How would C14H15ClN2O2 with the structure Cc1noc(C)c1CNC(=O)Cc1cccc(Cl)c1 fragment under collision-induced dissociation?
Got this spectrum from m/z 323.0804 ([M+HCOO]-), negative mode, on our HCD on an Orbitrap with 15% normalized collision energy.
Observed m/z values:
44.9977 100
277.0750 60
125.0159 14
